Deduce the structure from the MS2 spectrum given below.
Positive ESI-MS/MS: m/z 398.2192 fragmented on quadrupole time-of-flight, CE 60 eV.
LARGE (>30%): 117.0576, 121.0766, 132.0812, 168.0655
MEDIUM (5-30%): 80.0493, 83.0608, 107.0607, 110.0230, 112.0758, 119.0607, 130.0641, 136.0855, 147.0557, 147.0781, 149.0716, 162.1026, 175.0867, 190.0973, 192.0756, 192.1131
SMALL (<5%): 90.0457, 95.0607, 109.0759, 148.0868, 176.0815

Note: [M+H]+ assumed; M = 398.2192 - 1.0073 = 397.2119 Da.
53 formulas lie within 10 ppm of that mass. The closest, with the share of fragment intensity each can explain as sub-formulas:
C21H27N5O3 +1.3 ppm, 100%
C18H28FN5O4 -1.5 ppm, 100%
C19H32N3O4P -2.8 ppm, 100%
C20H32ClN3O3 -3.3 ppm, 100%
Coverage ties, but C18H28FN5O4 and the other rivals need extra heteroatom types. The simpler C21H27N5O3 is right (+1.3 ppm; RDBE 11).
Main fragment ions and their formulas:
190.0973 C10H12N3O+, loss of C11H16N2O2
168.0655 C8H10NO3+, loss of C13H18N4
149.0716 C8H9N2O+, loss of C13H19N3O2
132.0812 C9H10N+, loss of C12H18N4O3
121.0766 C7H9N2+, loss of C14H19N3O3
119.0607 C7H7N2+, loss of C14H21N3O3
117.0576 C8H7N+, loss of C13H21N4O3
112.0758 C6H10NO+, loss of C15H18N4O2
83.0608 C4H7N2+, loss of C17H21N3O3
Cleavage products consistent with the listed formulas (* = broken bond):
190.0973 *CCN1C(=O)CC(*)C1c1nccn1C
168.0655 *C(=O)C1CC(=O)N(CCOC)C1*
132.0812 *CC1(c2ccccn2)CC1
117.0576 *C1(c2ccccn2)CC1
What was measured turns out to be COCCN1C(=O)CC(C(=O)NCC2(c3ccccn3)CC2)C1c1nccn1C, i.e. C21H27N5O3.
